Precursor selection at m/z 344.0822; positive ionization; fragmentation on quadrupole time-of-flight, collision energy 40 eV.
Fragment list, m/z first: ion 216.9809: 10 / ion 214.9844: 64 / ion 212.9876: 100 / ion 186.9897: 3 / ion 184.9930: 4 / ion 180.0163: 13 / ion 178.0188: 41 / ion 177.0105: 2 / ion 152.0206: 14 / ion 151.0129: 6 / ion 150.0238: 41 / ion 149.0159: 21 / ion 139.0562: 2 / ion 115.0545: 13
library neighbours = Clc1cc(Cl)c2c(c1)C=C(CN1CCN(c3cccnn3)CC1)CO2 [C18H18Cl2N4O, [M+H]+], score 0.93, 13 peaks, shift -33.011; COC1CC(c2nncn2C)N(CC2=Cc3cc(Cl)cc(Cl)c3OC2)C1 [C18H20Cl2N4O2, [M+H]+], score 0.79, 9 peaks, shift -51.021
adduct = [M+H]+
formula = C16H19Cl2NO3
fragments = 212.9876 C10H7Cl2O+; 184.9930 C9H7Cl2+; 150.0238 C9H7Cl+; 149.0159 C9H6Cl+
smiles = OC1(CNCC2=Cc3cc(Cl)cc(Cl)c3OC2)CCOCC1
name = 4-({[(6,8-dichloro-2H-chromen-3-yl)methyl]amino}methyl)oxan-4-ol
